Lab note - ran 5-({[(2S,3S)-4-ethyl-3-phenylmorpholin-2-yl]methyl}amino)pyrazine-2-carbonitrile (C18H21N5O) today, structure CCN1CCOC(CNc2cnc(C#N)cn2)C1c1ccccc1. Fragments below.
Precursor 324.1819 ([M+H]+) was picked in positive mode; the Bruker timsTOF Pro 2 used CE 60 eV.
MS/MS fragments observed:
Masse 72.082 Int. 0.035
Masse 77.015 Int. 0.292
Masse 79.030 Int. 0.183
Masse 91.055 Int. 0.203
Masse 93.033 Int. 0.057
Masse 98.061 Int. 0.025
Masse 103.055 Int. 0.025
Masse 104.025 Int. 0.540
Masse 105.070 Int. 0.040
Masse 106.041 Int. 0.839
Masse 115.055 Int. 0.090
Masse 117.071 Int. 0.032
Masse 130.066 Int. 0.026
Masse 132.082 Int. 0.061
Masse 133.052 Int. 1.000
Masse 144.082 Int. 0.036
Masse 146.097 Int. 0.024
